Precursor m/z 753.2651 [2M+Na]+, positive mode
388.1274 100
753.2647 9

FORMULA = C20H19N3O4
FRAGMENTS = 388.1274 C20H19N3NaO4+
INSTRUMENT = Bruker timsTOF Pro 2
COLLISION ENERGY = 20 eV
CCS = 266.7
